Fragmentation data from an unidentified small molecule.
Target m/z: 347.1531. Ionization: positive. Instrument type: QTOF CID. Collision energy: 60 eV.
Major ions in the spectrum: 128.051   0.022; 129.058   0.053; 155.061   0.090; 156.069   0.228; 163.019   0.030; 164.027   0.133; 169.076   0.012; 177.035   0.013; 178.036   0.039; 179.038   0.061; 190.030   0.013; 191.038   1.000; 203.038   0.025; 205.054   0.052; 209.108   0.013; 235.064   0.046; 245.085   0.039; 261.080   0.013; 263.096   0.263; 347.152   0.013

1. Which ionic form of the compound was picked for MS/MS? [M+H]+
2. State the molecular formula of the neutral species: C19H23ClN2O2
3. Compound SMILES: Clc1ccc2nccc(N3CCC(OC4CCOCC4)CC3)c2c1
